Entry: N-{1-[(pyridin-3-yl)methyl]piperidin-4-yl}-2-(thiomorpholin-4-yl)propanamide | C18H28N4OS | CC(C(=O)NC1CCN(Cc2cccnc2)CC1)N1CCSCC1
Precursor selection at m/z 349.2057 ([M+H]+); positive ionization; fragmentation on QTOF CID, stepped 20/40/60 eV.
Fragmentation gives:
30-100% at m/z 349.207; 130.069; 102.038.
5-30% at m/z 175.090; 74.006.
0-5% at m/z 94.066; 92.050; 82.065.
